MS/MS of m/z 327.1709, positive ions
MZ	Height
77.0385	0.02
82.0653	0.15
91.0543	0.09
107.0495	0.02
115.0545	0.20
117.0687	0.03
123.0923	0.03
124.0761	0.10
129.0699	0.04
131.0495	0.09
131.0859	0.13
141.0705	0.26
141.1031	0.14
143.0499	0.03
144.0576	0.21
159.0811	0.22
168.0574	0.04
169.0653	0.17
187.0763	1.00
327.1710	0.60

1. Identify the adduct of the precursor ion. [M+H]+
2. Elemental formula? C19H22N2O3
3. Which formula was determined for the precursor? C19H23N2O3+
4. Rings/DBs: 10
5. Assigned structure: Cc1noc(C)c1CCNC(=O)C1CC12CCOc1ccccc12
6. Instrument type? Bruker timsTOF Pro 2
7. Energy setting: stepped 20/40/60 eV
8. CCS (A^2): 164.7
